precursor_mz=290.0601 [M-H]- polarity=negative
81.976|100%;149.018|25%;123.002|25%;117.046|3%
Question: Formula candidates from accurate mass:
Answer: C13H13N3O3S (-1.3 ppm), C10H11F2N3O5 (+2.4 ppm), C21H9NO (-3.6 ppm); 48 CHNOPSFCl formulas within 10 ppm
Question: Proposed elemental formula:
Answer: C13H13N3O3S
Question: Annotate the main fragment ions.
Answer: 149.018 C7H5N2S-
Question: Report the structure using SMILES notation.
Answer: Cc1nsc2ncc(C(=O)N3CCC(C(=O)O)C3)cc12
Question: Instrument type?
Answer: Bruker timsTOF Pro 2
Question: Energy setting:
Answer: 60 eV
Question: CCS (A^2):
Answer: 165.2
